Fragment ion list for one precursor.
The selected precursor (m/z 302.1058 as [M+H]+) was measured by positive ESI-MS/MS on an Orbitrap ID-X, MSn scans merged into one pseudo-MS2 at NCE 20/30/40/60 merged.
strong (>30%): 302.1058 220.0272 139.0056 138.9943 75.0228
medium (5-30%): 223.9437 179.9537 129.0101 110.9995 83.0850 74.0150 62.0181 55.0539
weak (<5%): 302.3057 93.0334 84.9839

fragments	220.0272 C10H7ClN3O+; 110.9995 C6H4Cl+; 83.0850 C6H11+; 75.0228 C6H3+; 55.0539 C4H7+
formula	C16H16ClN3O
rdbe	10
smiles	N#Cc1nc(-c2ccccc2Cl)oc1NC1CCCCC1
